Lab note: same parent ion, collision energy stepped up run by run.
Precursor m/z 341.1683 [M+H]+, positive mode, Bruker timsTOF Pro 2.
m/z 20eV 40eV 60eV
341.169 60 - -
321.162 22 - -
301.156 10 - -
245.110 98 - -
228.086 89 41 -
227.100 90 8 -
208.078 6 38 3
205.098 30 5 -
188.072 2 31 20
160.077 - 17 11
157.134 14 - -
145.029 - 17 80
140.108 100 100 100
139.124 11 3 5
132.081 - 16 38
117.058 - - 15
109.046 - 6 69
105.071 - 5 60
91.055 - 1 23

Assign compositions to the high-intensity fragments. 321.162 C17H22FN2O3+; 301.156 C17H21N2O3+; 245.110 C11H15F2N2O2+; 228.086 C11H12F2NO2+; 227.100 C11H13F2N2O+; 157.134 C8H17N2O+; 145.029 C9H5O2+; 140.108 C8H14NO+
What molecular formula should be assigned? C17H22F2N2O3
Proposed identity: N-[2-(cyclopentylformamido)ethyl]-2-[2-(difluoromethoxy)phenyl]acetamide
Please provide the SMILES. O=C(Cc1ccccc1OC(F)F)NCCNC(=O)C1CCCC1
